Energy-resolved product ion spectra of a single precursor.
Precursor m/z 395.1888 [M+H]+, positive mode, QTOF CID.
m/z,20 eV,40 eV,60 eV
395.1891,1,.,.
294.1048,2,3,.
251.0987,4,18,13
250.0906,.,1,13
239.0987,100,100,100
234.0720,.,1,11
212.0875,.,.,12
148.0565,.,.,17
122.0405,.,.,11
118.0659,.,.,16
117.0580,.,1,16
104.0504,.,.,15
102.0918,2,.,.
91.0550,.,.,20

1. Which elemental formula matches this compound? C22H23FN4O2
2. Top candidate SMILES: c1cccc(-n2cc(CNC(=O)NC3(CO)CCC3)c(-c3ccc(F)cc3)n2)c1
